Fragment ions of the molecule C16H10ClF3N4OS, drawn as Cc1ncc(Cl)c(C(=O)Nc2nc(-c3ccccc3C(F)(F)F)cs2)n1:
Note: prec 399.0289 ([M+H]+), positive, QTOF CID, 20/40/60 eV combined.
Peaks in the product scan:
30-100% | 127.006, 183.008, 251.010, 359.018, 399.030
5-30% | 99.995, 129.022, 155.001, 271.016, 379.024
0-5% | 139.036
CCS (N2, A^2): 185.0
